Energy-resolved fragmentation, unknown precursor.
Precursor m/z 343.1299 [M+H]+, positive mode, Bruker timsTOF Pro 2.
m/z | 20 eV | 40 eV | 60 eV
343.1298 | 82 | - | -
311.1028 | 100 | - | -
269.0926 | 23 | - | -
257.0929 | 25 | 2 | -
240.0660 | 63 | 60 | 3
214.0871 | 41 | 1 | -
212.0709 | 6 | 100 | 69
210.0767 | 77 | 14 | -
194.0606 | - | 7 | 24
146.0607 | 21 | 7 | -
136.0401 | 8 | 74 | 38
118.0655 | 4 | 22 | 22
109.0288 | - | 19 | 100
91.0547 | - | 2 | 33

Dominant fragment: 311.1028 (C17H15N2O4+) at low energy, 109.0288 (C6H5O2+) at high energy.
Formula: C18H18N2O5
SMILES: COC(=O)CCNC(=O)c1occc1CN1C(=O)Cc2ccccc21
